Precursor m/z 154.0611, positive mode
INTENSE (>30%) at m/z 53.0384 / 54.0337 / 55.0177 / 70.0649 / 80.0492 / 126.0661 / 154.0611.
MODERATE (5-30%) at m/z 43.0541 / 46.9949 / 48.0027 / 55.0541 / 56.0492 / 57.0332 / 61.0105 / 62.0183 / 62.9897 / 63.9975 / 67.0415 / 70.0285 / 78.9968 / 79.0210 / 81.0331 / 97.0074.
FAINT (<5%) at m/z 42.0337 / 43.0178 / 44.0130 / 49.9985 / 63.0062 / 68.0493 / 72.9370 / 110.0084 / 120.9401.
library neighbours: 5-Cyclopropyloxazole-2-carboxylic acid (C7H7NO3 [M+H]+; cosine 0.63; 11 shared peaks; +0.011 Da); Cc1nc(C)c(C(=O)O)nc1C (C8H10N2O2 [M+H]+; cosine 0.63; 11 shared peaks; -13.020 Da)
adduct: [M+H-H2O]+
candidate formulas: C6H9N3O3 (0.0 ppm), C4H11F2N3S (+1.2 ppm)
formula: C6H9N3O3
fragments: 126.0661 C5H8N3O+; 70.0649 C4H8N+; 70.0285 C3H4NO+; 55.0177 C3H3O+; 54.0337 C3H4N+
groups: carboxylic acid, ketone, primary amine
smiles: [N-]=[N+]=CC(=O)CCC(N)C(=O)O
name: (2S)-2-amino-6-diazo-5-oxohexanoic acid
instrument: Orbitrap ID-X
collision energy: 45% (normalized)
